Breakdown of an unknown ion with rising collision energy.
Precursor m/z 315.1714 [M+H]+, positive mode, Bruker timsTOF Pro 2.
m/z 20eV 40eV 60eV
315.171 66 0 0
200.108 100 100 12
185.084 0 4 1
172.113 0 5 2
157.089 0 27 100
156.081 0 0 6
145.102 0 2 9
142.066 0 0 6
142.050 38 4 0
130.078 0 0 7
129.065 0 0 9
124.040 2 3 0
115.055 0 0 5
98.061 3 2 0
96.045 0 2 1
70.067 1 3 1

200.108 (C13H14NO+) dominates at low energy and 157.089 (C11H11N+) at high energy.
Fragments: 200.108 C13H14NO+, 157.089 C11H11N+, 142.050 C6H8NO3+
Formula: C18H22N2O3
Smiles: CC(C)(C)c1ccc2cc(C(=O)N3CCC(C(=O)O)C3)[nH]c2c1
Name: 1-(6-tert-butyl-1H-indole-2-carbonyl)pyrrolidine-3-carboxylic acid
